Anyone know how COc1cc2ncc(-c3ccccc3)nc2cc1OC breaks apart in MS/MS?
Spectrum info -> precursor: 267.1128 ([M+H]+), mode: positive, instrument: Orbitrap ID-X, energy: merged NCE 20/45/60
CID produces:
145.0397:4%; 194.0840:6%; 196.0759:3%;
206.0842:9%; 222.0793:3%; 223.0870:74%;
251.0819:23%; 267.1131:100%
